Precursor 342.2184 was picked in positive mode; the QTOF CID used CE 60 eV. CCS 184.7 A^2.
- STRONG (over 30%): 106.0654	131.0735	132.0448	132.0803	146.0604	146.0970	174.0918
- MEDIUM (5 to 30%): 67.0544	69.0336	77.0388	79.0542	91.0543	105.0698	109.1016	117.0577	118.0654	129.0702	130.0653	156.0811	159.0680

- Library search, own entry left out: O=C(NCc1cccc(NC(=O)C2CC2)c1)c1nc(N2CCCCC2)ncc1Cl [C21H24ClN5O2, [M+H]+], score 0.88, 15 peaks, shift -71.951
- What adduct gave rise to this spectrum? [M+H]+
- Candidate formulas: C20H27N3O2 (+2.3 ppm), C15H33FNO4P (-5.9 ppm), C17H31N3O2S (-7.5 ppm), C18H26F3N3 (+9.5 ppm); 29 CHNOPSFCl formulas within 10 ppm
- What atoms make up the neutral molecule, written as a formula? C20H27N3O2
- Annotate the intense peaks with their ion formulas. 174.0918 C11H12NO+, 146.0604 C9H8NO+, 132.0448 C8H6NO+, 131.0735 C9H9N+, 106.0654 C7H8N+
- functional_groups: amide, urea, benzene ring
- Give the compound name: N-{3-[({[2-(cyclohex-1-en-1-yl)ethyl]carbamoyl}amino)methyl]phenyl}cyclopropanecarboxamide
- Annotation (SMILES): O=C(NCCC1=CCCCC1)NCc1cccc(NC(=O)C2CC2)c1
